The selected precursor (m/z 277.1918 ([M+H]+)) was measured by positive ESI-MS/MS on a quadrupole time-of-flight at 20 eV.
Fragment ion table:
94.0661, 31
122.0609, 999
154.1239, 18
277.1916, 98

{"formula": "C16H24N2O2", "precursor_ion": "C16H25N2O2+", "smiles": "OCCN(Cc1cnc(C2CC2)o1)C1CC2CCC1C2"}
